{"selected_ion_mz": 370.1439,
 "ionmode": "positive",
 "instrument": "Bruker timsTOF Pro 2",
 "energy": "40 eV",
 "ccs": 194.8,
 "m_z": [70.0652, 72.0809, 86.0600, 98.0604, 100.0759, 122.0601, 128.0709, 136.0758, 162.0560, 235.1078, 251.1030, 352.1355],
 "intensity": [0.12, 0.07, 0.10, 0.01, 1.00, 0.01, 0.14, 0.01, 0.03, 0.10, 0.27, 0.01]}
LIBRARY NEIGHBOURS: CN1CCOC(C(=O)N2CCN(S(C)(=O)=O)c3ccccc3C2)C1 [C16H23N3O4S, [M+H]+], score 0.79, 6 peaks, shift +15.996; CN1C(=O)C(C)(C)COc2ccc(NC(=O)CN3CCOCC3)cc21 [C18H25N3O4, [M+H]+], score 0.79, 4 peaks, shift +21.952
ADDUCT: [M+H]+
FORMULA: C16H23N3O5S
FRAGMENTS: 235.1078 C12H15N2O3+, 128.0709 C6H10NO2+, 100.0759 C5H10NO+, 86.0600 C4H8NO+, 70.0652 C4H8N+
DIAGNOSTIC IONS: 100.0759 = methylene-morpholinium; 70.0652 = pyrrolinium (proline/pyrrolidine immonium)
SMILES: CN1CCOC(C(=O)Nc2cc(S(=O)(=O)N3CCCC3)ccc2O)C1
